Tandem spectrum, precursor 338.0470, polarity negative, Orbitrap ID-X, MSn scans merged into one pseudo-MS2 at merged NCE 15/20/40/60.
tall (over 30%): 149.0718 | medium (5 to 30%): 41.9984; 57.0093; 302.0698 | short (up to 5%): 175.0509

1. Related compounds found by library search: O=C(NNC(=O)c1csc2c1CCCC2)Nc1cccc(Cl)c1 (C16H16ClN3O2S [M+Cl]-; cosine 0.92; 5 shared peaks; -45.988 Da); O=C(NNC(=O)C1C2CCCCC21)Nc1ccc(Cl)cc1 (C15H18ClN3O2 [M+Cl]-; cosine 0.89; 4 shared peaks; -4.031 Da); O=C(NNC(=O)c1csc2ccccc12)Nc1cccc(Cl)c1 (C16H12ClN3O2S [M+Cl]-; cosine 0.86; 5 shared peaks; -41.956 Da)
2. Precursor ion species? [M+Cl]-
3. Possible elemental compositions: C15H14ClN3O2 (+0.5 ppm), C12H15ClFN3O3 (-3.3 ppm), C10H15Cl2N7 (+3.3 ppm), C11H12F3N5S (+3.5 ppm); 23 CHNOPSFCl formulas within 5 ppm
4. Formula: C15H14ClN3O2
5. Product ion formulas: 302.0698 C15H13ClN3O2-; 149.0718 C8H9N2O-; 41.9984 CNO-
6. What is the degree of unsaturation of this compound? 10
7. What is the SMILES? Cc1ccccc1C(=O)NNC(=O)Nc1ccc(Cl)cc1
